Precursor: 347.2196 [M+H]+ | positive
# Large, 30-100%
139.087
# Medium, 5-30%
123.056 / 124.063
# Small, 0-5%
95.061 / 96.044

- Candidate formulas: C19H29F3O2 (+1.0 ppm), C17H26N6O2 (+1.7 ppm), C21H30O4 (-6.0 ppm), C18H35O2PS (+8.0 ppm), C15H25F3N6 (+8.8 ppm); 29 CHNOPSFCl formulas within 10 ppm
- So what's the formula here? C17H26N6O2
- Main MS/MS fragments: 139.087 C7H11N2O+; 123.056 C6H7N2O+; 95.061 C5H7N2+
- Can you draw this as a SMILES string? CNC(=O)c1ccn(C2CCCN(Cc3c(C)nn(C)c3OC)C2)n1
- Which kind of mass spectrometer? Bruker timsTOF Pro 2
- Collision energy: stepped 20/40/60 eV
- CCS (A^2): 183.2
